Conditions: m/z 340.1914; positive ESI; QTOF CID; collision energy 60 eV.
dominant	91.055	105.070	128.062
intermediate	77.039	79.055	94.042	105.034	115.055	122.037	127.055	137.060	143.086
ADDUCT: [M+H]+
NEUTRAL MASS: 339.1834
PRECURSOR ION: C21H26NO3+
FRAGMENTS: 128.062 C10H8+; 105.070 C8H9+; 91.055 C7H7+
DIAGNOSTIC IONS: 91.055 = benzyl/tropylium; 77.039 = phenyl
FORMULA: C21H25NO3
RDBE: 10
GROUPS: amide, methoxy, benzene ring
SMILES: COc1cccc2c1OCCN(C(=O)CCC(C)c1ccccc1)C2
